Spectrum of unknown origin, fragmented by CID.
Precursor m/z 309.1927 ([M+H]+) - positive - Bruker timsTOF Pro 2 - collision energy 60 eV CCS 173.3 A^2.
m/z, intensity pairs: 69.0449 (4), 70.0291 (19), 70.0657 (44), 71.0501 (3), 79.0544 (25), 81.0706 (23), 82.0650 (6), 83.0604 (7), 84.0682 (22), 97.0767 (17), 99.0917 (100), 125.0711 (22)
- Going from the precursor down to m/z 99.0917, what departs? C10H14N2O3
- What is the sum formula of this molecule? C15H24N4O3
- Best-matching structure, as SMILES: Cc1nc(CN2CCN(C(=O)C3CCCOC3C)CC2)no1
- Compound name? 1-[(5-methyl-1,2,4-oxadiazol-3-yl)methyl]-4-(2-methyloxane-3-carbonyl)piperazine
